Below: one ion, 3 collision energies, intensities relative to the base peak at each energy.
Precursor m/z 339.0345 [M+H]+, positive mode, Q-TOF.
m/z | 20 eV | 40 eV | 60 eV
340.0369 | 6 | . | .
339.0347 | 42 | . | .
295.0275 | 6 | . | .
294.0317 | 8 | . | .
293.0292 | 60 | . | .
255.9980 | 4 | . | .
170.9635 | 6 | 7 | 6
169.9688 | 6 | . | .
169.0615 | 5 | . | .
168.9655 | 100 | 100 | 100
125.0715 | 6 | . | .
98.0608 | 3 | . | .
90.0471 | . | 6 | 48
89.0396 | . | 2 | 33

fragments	293.0292 C13H14BrN2O+; 168.9655 C7H6Br+; 90.0471 C7H6+; 89.0396 C7H5+
formula	C14H15BrN2O3
smiles	Cc1conc1CN(CC(=O)O)Cc1cccc(Br)c1
name	2-{[(3-bromophenyl)methyl][(4-methyl-1,2-oxazol-3-yl)methyl]amino}acetic acid
